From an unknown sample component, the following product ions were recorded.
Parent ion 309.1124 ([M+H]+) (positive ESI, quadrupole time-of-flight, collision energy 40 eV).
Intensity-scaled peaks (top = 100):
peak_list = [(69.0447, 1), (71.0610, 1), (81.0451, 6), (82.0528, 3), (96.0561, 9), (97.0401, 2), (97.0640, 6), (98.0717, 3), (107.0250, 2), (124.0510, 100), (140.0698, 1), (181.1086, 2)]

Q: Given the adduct [M+H]+, what is the neutral mass? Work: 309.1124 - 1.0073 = 308.1051 Da.
formula_candidates=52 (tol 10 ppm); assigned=C14H17ClN4O2; error=+3.6 ppm; rdbe=8
The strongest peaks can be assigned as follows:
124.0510 C5H6N3O+, loss of C9H12ClNO
98.0717 C4H8N3+, loss of C10H10ClNO2
96.0561 C4H6N3+, loss of C10H12ClNO2
81.0451 C4H5N2+, loss of C10H13ClN2O2
What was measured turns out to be CC(CNC(=O)Nc1cnn(C)c1)Oc1ccccc1Cl, i.e. C14H17ClN4O2.
